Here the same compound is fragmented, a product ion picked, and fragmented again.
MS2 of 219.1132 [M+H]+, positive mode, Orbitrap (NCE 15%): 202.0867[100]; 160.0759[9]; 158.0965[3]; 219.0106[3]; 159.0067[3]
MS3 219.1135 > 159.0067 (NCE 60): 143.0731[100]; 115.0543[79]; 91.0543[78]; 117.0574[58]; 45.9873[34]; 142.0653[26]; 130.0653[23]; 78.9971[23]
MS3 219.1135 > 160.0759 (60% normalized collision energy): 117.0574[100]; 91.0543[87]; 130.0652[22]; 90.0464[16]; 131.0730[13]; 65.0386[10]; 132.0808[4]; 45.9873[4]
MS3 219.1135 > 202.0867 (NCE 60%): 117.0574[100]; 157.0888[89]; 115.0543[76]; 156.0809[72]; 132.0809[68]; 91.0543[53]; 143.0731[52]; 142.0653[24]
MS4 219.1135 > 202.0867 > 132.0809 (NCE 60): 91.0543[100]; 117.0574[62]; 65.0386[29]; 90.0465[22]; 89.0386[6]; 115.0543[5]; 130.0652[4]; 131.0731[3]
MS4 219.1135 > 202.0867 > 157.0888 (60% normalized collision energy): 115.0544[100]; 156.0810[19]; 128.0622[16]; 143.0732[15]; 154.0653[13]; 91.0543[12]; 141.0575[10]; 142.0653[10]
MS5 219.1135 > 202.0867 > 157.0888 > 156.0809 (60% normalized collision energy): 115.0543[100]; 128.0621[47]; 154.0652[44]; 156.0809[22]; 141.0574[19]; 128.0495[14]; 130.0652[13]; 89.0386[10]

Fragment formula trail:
C12H15N2O2+ -(C2H5NO)-> C10H10NO+
C12H15N2O2+ -(H3N)-> C12H12NO2+ -(C3H2O2)-> C9H10N+
C12H15N2O2+ -(H3N)-> C12H12NO2+ -(CHO2)-> C11H11N+ -(H)-> C11H10N+
Question: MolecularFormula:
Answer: C12H14N2O2
Question: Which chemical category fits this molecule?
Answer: Indolyl carboxylic acids and derivatives
Question: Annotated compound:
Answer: 1-Methyl-L-tryptophan
Question: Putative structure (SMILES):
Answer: Cn1cc(CC(N)C(=O)O)c2ccccc21
Question: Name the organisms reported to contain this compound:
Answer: Aspergillus fumigatus
